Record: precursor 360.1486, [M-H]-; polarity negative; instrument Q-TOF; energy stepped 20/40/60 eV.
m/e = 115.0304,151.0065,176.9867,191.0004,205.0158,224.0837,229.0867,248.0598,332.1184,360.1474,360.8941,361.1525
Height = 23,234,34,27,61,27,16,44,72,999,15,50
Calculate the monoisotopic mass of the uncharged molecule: 361.1557
Which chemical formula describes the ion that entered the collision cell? C19H23ClN3O2-
Peak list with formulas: 332.1184 C17H19ClN3O2-, 248.0598 C12H11ClN3O-, 176.9867 C8H2ClN2O-, 151.0065 C7H4ClN2-
m/z 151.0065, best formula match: C7H4ClN2-
Parent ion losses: C2H4 (ethylene) to 332.1184
Which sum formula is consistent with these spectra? C19H24ClN3O2
Q: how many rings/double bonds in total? 9
Functional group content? amide, tertiary amine, nitrile, benzene ring, aryl chloride
Top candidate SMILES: N#Cc1ccc(NC(=O)CCN2CCOCC(C3CCC3)C2)cc1Cl
